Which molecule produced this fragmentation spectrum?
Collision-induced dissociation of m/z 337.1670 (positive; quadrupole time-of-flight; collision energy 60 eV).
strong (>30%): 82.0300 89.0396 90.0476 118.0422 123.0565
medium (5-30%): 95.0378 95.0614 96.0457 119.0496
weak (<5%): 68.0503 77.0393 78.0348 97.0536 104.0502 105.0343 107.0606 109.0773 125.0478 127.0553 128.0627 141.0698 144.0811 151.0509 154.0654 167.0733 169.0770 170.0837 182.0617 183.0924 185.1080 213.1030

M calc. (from [M+H]+): 337.1670 - 1.0073 = 336.1597 Da
41 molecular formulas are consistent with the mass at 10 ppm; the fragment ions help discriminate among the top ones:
C16H21FN4O3 -0.1 ppm, 100%
C17H25N2O3P -1.7 ppm, 100%
C19H20N4O2 +3.3 ppm, 100%
Candidate C19H20N4O2 preferred (+3.3 ppm, RDBE 12); candidates such as C16H21FN4O3 achieve the same coverage only with more heteroatom kinds.
Assign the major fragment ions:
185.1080 C12H13N2+, loss of C7H8N2O2
123.0565 C6H7N2O+, loss of C13H14N2O
119.0496 C8H7O+, loss of C11H14N4O
105.0343 C7H5O+, loss of C12H16N4O; benzoyl
96.0457 C5H6NO+, loss of C14H15N3O
95.0614 C5H7N2+, loss of C14H14N2O2
90.0476 C7H6+, loss of C12H15N4O2
89.0396 C7H5+, loss of C12H16N4O2
77.0393 C6H5+, loss of C13H16N4O2; phenyl
Structural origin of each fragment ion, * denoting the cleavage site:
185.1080 *c1ccc(Cn2nc(C)cc2C)cc1
123.0565 *Nc1ccc(=O)n(C)c1
119.0496 *Cc1ccc(C(*)=O)cc1
105.0343 *C(=O)c1ccc(*)cc1
Output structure Cc1cc(C)n(Cc2ccc(C(=O)Nc3ccc(=O)n(C)c3)cc2)n1, formula C19H20N4O2.
